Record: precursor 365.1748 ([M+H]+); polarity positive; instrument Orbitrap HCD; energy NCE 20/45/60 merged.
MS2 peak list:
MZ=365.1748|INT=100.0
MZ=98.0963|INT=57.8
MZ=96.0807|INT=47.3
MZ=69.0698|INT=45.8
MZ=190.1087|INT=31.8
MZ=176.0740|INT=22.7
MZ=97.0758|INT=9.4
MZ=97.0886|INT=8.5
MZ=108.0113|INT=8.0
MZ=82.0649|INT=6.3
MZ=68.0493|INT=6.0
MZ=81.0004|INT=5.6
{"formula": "C16H24N6O2S", "smiles": "c1cc(-n2nc(C)cc2C)nc(NC2CCN(S(C)(=O)=O)CC2C)n1"}
